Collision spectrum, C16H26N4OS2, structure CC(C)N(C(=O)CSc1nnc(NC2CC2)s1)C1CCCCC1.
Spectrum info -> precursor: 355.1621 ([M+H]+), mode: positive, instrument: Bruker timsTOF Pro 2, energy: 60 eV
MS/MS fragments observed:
mz=100.022 int=100
mz=110.072 int=44
mz=138.067 int=34
mz=98.098 int=19
mz=84.046 int=13
mz=142.044 int=9
mz=83.087 int=8
mz=90.002 int=8
mz=140.144 int=7
mz=82.054 int=6
mz=172.001 int=5
mz=214.011 int=5
CCS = 189.0
